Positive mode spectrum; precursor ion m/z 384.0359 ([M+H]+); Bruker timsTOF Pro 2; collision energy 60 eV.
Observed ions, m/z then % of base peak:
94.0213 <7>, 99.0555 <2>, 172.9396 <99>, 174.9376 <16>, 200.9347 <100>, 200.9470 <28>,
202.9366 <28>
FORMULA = C15H15BrFN3O3
SMILES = c1(Br)cc(C(=O)N2CC(O)CC2c2nnc(CC)o2)ccc1F
NAME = (3R,5R)-1-(3-bromo-4-fluorobenzoyl)-5-(5-ethyl-1,3,4-oxadiazol-2-yl)pyrrolidin-3-ol
